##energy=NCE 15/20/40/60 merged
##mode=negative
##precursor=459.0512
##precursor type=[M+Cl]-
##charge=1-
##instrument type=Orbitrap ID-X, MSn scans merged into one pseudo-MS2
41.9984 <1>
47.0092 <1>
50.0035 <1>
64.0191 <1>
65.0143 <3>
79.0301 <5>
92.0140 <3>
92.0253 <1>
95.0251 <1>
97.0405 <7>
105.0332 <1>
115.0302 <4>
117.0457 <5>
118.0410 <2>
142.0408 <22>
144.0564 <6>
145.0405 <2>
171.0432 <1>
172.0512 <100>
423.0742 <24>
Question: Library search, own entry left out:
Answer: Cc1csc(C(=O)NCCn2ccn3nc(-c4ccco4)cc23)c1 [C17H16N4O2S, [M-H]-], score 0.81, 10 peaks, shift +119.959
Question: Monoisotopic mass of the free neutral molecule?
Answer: 424.0817
Question: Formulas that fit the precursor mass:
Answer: C18H15F3N4O3S (+0.2 ppm), C24H16N4S2 (+0.4 ppm), C16H17F4N2O5P (+1.6 ppm); 139 CHNOPSFCl formulas within 5 ppm
Question: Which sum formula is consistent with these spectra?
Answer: C18H15F3N4O3S
Question: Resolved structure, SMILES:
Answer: O=S(=O)(NCCn1ccn2nc(-c3ccco3)cc12)c1ccc(C(F)(F)F)cc1
